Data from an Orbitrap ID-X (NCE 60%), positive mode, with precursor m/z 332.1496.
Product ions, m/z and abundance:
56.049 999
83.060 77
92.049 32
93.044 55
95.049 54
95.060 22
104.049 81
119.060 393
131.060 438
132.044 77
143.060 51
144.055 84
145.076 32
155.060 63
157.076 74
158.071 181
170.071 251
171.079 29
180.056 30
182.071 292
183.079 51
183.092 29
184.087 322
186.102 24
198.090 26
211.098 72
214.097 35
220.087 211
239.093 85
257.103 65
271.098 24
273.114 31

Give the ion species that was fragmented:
[M+H]+
What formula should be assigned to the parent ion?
C19H18N5O+
Can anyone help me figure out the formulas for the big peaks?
239.093 C13H11N4O+; 184.087 C11H10N3+; 182.071 C11H8N3+; 170.071 C10H8N3+; 157.076 C10H9N2+; 144.055 C8H6N3+; 119.060 C7H7N2+; 83.060 C4H7N2+
What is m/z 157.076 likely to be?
C10H9N2+
Best-fit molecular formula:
C19H17N5O
Groups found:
benzene ring, imidazole, pyrazole
Tentative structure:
Cc1c(N=Cc2nc3ccccc3[nH]2)c(=O)n(-c2ccccc2)n1C
